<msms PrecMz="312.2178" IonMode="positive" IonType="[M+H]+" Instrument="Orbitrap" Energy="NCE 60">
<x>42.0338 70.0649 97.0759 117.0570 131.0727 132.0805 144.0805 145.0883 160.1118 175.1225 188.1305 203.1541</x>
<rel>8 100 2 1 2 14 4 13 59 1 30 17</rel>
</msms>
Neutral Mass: 311.2110
Precursor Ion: C18H26N5+
Fragments: 203.1541 C13H19N2+; 188.1305 C12H16N2+; 160.1118 C11H14N+; 145.0883 C10H11N+; 144.0805 C10H10N+; 132.0805 C9H10N+; 70.0649 C4H8N+; 42.0338 C2H4N+
Formula: C18H25N5
Rdbe: 9
Groups: tertiary amine, aniline nitrogen, benzene ring, piperazine
Smiles: Cc1cccc(N2CCN(Cc3nnc4n3CCC4)CC2)c1C
